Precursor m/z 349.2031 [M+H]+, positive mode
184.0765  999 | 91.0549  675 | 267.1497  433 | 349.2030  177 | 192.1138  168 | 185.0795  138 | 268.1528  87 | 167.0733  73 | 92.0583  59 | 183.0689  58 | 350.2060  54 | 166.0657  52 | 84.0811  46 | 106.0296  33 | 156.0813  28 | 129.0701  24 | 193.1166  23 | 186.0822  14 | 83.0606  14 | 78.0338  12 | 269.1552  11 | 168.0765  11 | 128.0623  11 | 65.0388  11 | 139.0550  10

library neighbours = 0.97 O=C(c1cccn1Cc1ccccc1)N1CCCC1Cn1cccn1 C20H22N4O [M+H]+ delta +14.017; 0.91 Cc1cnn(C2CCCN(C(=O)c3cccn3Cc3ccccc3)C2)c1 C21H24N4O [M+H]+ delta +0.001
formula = C21H24N4O
smiles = Cc1cnn(CC2CCCN2C(=O)c2cccn2Cc2ccccc2)c1
instrument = Bruker timsTOF Pro 2
collision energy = 20/40/60 eV combined
ccs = 179.5
